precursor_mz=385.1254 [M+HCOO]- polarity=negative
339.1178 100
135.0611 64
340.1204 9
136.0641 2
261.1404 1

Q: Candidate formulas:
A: C16H21FN2O3S (+4.4 ppm), C13H26Cl2N4S (+4.9 ppm), C12H20N8S2 (+5.8 ppm); 68 CHNOPSFCl formulas within 10 ppm
Q: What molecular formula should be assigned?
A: C16H21FN2O3S
Q: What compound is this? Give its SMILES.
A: CS(=O)(=O)N1CCCC(NC(=O)CC=Cc2cccc(F)c2)C1
Q: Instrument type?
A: Bruker timsTOF Pro 2
Q: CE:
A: 20 eV
Q: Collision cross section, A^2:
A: 191.7
